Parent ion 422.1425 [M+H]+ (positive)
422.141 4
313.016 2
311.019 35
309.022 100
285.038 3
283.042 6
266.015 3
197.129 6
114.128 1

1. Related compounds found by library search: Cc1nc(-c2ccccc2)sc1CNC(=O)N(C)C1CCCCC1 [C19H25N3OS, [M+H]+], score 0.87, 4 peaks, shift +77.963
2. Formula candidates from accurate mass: C15H32ClNO6S2 (-1.7 ppm), C19H24ClN5O2S (+3.1 ppm), C24H20FNO5 (+6.3 ppm), C19H21ClFN5O3 (+8.4 ppm), C17H23ClF3N5S (+8.9 ppm); 176 CHNOPSFCl formulas within 10 ppm
3. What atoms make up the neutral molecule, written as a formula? C19H24ClN5O2S
4. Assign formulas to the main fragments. 309.022 C12H10ClN4O2S+, 283.042 C11H12ClN4OS+, 197.129 C10H17N2O2+
5. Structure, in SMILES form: c1(-c2nnc(SCC(=O)NC(=O)NC3CCCCC3C)n2C)ccccc1Cl
6. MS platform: Bruker timsTOF Pro 2
7. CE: 20 eV
8. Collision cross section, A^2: 206.8
